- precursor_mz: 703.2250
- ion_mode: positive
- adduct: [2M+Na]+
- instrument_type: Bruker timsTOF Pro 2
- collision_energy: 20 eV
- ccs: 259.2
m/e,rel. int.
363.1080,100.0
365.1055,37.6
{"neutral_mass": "340.1190", "formula": "C16H21ClN2O4", "fragments": "363.1080 C16H21ClN2NaO4+"}
